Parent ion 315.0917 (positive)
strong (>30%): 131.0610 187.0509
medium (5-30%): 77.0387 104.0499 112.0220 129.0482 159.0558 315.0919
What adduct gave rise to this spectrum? [M+H]+. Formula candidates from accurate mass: C15H14N4O2S (+2.2 ppm), C8H17ClFN6O2P (+6.7 ppm), C9H16ClF5N2O2 (+7.6 ppm), C19H16ClFO (-9.4 ppm), C13H13F3N4S (+9.9 ppm); 66 CHNOPSFCl formulas within 10 ppm. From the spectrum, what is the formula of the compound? C15H14N4O2S. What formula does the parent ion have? C15H15N4O2S+. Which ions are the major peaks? 187.0509 C10H7N2O2+; 159.0558 C9H7N2O+; 131.0610 C8H7N2+; 129.0482 C5H9N2S+; 112.0220 C5H6NS+; 77.0387 C6H5+. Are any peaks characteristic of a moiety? 77.0387 = phenyl. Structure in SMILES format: Cc1csc(CNC(=O)Cn2c(=O)cnc3ccccc32)n1. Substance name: N-[(4-methyl-1,3-thiazol-2-yl)methyl]-2-(2-oxo-1,2-dihydroquinoxalin-1-yl)acetamide. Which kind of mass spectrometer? Bruker timsTOF Pro 2. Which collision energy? 20/40/60 eV combined. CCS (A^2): 167.5.
